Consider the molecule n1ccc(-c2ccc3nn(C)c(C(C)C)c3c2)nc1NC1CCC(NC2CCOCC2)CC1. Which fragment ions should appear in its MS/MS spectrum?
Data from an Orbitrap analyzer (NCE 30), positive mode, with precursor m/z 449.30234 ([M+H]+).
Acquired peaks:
- Large (above 30% of base peak): 348.21835 [C21H26N5+]
- Medium (5-30%): 268.15607 [C15H18N5+], 182.15424 [C11H20NO+], 449.30212 [C26H37N6O+]
